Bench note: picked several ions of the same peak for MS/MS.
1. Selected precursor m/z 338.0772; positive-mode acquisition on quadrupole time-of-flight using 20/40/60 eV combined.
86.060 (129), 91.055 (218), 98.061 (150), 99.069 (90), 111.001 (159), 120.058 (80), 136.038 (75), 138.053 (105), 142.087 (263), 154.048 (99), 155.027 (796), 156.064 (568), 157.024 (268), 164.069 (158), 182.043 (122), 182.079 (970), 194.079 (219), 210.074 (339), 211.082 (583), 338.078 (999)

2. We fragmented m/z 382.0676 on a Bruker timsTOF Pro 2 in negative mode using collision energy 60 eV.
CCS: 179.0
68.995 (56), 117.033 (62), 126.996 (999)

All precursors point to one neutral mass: 337.0699 from 338.0772 as [M+H]+, 337.0694 from 382.0676 as [M+HCOO]-.
1. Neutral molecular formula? C14H15ClF3NO3
2. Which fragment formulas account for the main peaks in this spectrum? from the [M+HCOO]- precursor, 126.996 C6H4ClO-, 117.033 C8H5O-, 68.995 CF3-
3. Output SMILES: CC(Oc1cccc(Cl)c1)C(=O)N1CCC(O)(C(F)(F)F)C1
